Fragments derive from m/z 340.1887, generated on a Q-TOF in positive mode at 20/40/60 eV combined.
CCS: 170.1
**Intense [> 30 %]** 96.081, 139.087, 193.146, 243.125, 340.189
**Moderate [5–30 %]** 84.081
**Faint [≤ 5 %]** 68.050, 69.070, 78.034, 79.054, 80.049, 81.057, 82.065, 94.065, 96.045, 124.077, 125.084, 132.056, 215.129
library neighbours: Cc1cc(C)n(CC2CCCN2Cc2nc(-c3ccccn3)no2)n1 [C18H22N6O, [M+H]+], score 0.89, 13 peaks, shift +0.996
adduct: [M+H]+
formula: C17H21N7O
fragments: 243.125 C13H15N4O+, 193.146 C10H17N4+, 96.081 C6H10N+, 94.065 C6H8N+, 84.081 C5H10N+
smiles: C1CC(Cn2nc(C)nc2C)N(Cc2nc(-c3ccccn3)no2)C1
